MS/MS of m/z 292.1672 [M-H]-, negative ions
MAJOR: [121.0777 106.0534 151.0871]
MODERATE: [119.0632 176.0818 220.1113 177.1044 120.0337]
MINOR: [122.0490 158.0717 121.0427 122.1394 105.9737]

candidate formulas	C15H23N3O3 (+1.8 ppm), C13H28NO4P (-3.8 ppm), C8H20FN9O2 (+7.1 ppm), C15H26ClF2N (+7.8 ppm), C12H27N3O3S (-9.7 ppm); 13 CHNOPSFCl formulas within 10 ppm
formula	C15H23N3O3
fragments	220.1113 C11H14N3O2-; 177.1044 C10H13N2O-; 151.0871 C8H11N2O-; 122.0490 C6H6N2O-; 121.0777 C7H9N2-; 120.0337 C6H4N2O-; 119.0632 C7H7N2-; 106.0534 C6H6N2-
smiles	CC=CCC(CO)NC(=O)c1c[nH]nc1C1CCOCC1
name	N-(1-hydroxyhex-4-en-2-yl)-3-(oxan-4-yl)-1H-pyrazole-4-carboxamide
instrument	Bruker timsTOF Pro 2
collision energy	60 eV
ccs	187.9
